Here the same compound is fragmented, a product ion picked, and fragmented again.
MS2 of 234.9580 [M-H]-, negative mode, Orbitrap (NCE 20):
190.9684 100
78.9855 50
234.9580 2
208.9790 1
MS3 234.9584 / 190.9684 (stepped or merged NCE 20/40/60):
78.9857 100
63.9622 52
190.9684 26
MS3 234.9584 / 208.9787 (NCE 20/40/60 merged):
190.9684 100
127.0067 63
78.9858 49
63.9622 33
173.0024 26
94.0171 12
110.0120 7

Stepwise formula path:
C6H4ClN2O4S-, minus CO2 gives C5H4ClN2O2S-
{"formula": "C6H5ClN2O4S", "smiles": "OC(=O)c1nc(S(C)(=O)=O)ncc1Cl"}
